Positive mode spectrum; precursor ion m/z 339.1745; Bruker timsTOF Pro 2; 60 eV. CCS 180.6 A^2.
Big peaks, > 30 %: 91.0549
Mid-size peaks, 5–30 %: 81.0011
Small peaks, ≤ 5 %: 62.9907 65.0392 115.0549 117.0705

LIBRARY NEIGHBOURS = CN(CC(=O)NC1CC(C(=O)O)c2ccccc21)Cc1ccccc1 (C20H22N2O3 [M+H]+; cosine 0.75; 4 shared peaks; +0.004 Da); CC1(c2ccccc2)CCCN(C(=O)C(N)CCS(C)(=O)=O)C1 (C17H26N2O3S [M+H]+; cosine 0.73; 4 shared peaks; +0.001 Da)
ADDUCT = [M+H]+
NEUTRAL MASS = 338.1664
FORMULA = C17H26N2O3S
FRAGMENTS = 91.0549 C7H7+; 81.0011 CH5O2S+
SMILES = CC(CCS(C)(=O)=O)NC(=O)NC(c1ccccc1)C1CCC1
NAME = 1-[cyclobutyl(phenyl)methyl]-3-(4-methanesulfonylbutan-2-yl)urea
